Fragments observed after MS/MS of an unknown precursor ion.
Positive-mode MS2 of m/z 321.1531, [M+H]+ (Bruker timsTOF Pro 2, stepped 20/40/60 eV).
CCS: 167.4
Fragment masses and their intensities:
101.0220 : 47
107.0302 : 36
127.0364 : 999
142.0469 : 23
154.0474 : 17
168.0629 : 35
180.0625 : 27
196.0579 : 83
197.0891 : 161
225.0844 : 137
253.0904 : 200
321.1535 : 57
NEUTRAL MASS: 320.1449
PRECURSOR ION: C16H19F2N4O+
FRAGMENTS: 253.0904 C11H11F2N4O+, 196.0579 C10H8F2NO+, 168.0629 C9H8F2N+, 127.0364 C7H5F2+
FORMULA: C16H18F2N4O
RDBE: 9
GROUPS: amide, benzene ring, aryl fluoride
NAME: N-cyclopentyl-N-[(2,5-difluorophenyl)methyl]-5-methyl-2H-1,2,3-triazole-4-carboxamide
SMILES: c1cc(F)cc(CN(C(=O)c2n[nH]nc2C)C2CCCC2)c1F
